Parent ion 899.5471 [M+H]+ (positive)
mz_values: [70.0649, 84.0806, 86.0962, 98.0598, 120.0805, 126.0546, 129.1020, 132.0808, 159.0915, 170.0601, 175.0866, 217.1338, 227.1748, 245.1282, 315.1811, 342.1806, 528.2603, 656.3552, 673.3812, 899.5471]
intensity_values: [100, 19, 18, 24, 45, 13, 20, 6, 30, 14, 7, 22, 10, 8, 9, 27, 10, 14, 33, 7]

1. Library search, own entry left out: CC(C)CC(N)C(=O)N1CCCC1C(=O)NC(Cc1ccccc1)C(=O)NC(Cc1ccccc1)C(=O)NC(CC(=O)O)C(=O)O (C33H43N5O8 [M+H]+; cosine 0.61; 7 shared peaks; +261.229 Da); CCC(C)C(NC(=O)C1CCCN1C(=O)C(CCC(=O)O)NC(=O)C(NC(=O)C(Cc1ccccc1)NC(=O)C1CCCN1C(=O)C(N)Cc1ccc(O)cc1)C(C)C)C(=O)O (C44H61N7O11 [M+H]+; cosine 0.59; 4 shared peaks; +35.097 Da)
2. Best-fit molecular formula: C48H70N10O7
3. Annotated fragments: 673.3812 C36H49N8O5+; 656.3552 C36H46N7O5+; 159.0915 C10H11N2+; 129.1020 C6H13N2O+; 120.0805 C8H10N+; 86.0962 C5H12N+; 84.0806 C5H10N+; 70.0649 C4H8N+
4. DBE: 19
5. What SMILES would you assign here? CCC(C)C(NC(=O)C(N)CC(C)C)C(=O)N1CCCC1C(=O)N1CCCC1C(=O)NC(Cc1ccccc1)C(=O)NC(Cc1c[nH]c2ccccc12)C(=O)NC(CCCCN)C(N)=O
6. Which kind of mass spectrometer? Orbitrap ID-X
7. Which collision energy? NCE 20/30/60 merged
